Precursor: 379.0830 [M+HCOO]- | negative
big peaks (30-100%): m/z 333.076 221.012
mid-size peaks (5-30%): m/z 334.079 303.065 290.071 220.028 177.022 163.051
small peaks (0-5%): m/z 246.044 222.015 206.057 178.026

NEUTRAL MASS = 334.0833
FORMULA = C15H15ClN4O3
FRAGMENTS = 333.076 C15H14ClN4O3-; 303.065 C14H12ClN4O2-; 290.071 C14H13ClN3O2-; 246.044 C12H9ClN3O-; 220.028 C10H7ClN3O-; 177.022 C9H6ClN2-; 163.051 C8H7N2O2-
NAME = 4-[1-(3-chlorophenyl)-1H-pyrazole-4-carbonyl]morpholine-3-carboxamide
SMILES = NC(=O)C1COCCN1C(=O)c1cnn(-c2cccc(Cl)c2)c1
INSTRUMENT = Bruker timsTOF Pro 2
COLLISION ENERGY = 20 eV
CCS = 183.2
